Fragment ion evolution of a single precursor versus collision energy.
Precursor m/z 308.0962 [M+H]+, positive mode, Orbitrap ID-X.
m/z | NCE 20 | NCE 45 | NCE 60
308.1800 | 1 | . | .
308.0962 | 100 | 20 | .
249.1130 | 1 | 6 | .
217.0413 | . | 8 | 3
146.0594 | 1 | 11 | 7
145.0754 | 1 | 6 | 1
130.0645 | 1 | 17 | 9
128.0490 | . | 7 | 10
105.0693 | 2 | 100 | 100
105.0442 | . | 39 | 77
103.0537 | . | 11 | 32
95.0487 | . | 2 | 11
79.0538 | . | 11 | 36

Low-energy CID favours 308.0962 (C16H14N5S+), whereas high-energy CID favours 105.0693 (C8H9+).
Interpreted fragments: 105.0693 C8H9+, 103.0537 C8H7+, 79.0538 C6H7+
Provide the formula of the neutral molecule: C16H13N5S
2D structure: c1ccc(CCc2nn3c(-c4ccccn4)nnc3s2)cc1
